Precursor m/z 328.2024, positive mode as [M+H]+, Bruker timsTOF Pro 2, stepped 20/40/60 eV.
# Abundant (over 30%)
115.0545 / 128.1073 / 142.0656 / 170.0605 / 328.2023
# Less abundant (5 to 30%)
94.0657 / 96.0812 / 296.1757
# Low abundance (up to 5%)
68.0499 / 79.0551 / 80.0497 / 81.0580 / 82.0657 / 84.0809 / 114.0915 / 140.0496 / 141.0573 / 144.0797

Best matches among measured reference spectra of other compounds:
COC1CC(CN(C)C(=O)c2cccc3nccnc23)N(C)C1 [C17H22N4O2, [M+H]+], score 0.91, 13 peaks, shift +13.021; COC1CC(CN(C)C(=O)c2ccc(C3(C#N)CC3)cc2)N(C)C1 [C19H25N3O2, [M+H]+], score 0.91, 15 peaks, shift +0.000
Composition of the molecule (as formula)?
C19H25N3O2
Formula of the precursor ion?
C19H26N3O2+
What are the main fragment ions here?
296.1757 C18H22N3O+; 170.0605 C11H8NO+; 142.0656 C10H8N+; 128.1073 C7H14NO+; 96.0812 C6H10N+
Determine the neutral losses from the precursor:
CH4O (methanol) to 296.1757
Translate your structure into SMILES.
O(C)C1CC(CN(C)C(=O)c2ccc3nc(C)ccc3c2)N(C)C1
